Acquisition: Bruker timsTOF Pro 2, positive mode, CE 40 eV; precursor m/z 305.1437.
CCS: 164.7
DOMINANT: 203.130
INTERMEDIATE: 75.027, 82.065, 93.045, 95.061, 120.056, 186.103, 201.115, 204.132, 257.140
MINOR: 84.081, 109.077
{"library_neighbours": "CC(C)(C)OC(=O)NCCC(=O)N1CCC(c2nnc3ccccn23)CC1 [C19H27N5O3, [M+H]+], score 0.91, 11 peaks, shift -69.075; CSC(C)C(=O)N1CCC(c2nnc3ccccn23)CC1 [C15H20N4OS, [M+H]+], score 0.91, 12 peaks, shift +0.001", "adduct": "[M+H]+", "neutral_mass": "304.1358", "candidate_formulas": "C15H20N4OS (+2.1 ppm), C10H20F4N4S (+6.4 ppm), C12H24N4OS2 (-9.0 ppm), C15H17FN4O2 (+9.4 ppm); 32 CHNOPSFCl formulas within 10 ppm", "formula": "C15H20N4OS", "diagnostic_ions": "84.081 = tetrahydropyridinium (piperidine type)", "groups": "amide; thioether; pyridine; piperidine", "smiles": "CSCCC(=O)N1CCC(c2nnc3ccccn23)CC1"}
